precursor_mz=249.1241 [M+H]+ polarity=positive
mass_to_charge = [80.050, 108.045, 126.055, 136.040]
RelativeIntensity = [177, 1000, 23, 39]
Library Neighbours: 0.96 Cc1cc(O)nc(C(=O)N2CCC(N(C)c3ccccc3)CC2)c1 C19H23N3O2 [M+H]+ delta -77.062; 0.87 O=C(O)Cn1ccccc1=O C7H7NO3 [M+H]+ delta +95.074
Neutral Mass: 248.1161
Candidate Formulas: C13H16N2O3 (+2.9 ppm), C11H21O4P (-3.7 ppm), C11H18F2N2S (+3.8 ppm), C8H17ClN6O (+6.4 ppm), C13H16F4 (-8.0 ppm); 10 CHNOPSFCl formulas within 10 ppm
Formula: C13H16N2O3
Fragments: 136.040 C7H6NO2+, 108.045 C6H6NO+, 80.050 C5H6N+
Groups: amide; alcohol; pyridine
Smiles: Cc1cc(O)nc(C(=O)N2CC(O)(C3CC3)C2)c1
Name: 6-(3-cyclopropyl-3-hydroxyazetidine-1-carbonyl)-4-methylpyridin-2-ol
Instrument: Bruker timsTOF Pro 2
Collision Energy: 40 eV
Ccs: 158.1
